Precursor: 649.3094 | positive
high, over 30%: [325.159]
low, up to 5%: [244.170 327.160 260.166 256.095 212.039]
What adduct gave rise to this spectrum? [2M+H]+. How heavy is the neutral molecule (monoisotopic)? 324.1508. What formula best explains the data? C16H24N2O3S. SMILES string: Cc1cc(S(N)(=O)=O)cc(C(=O)N2CCCCCC2C)c1C. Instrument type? Bruker timsTOF Pro 2. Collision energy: 40 eV. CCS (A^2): 241.7.
